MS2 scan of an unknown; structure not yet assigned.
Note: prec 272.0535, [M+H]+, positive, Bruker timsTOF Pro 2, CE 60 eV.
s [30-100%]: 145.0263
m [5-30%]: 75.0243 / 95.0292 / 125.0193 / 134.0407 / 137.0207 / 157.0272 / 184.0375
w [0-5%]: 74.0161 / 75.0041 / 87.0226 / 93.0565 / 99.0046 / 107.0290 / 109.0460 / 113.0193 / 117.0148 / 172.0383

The [M+H]+ assignment implies a neutral mass of 272.0535 - 1.0073 = 271.0462 Da.
Mass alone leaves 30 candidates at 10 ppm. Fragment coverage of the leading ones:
C12H8F3NO3 +2.2 ppm, 100%
C8H7F2N7S +3.9 ppm, 95%
C6H9F3N5O2P +6.0 ppm, 100%
C10H5F4N5 -7.0 ppm, 100%
C10H8ClF2N5 +9.6 ppm, 100%
Tie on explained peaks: C12H8F3NO3 vs C10H5F4N5. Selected C12H8F3NO3 at +2.2 ppm, RDBE 8.
With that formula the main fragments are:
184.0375 C9H5F3N+, loss of C3H4O3
145.0263 C7H4F3+, loss of C5H5NO3
125.0193 C7H3F2+, loss of C5H6FNO3
107.0290 C7H4F+, loss of C5H5F2NO3
Fragments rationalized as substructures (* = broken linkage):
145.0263 *c1ccc(C(F)(F)F)cc1
Confirmed: FC(F)(F)c1ccc(-c2noc(C)c2C(=O)O)cc1 (C12H8F3NO3).
